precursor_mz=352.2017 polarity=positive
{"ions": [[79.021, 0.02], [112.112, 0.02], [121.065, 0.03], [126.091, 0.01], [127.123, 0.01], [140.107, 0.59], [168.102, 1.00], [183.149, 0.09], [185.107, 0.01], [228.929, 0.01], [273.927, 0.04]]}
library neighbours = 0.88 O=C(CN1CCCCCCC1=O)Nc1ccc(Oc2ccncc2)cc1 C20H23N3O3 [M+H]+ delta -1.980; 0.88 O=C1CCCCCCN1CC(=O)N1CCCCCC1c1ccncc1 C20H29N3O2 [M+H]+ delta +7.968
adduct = [M+H]+
neutral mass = 351.1947
formula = C21H25N3O2
smiles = O=C(CN1CCCCCCC1=O)NC(c1ccccc1)c1ccccn1
instrument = Orbitrap ID-X
collision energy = 30% (normalized)
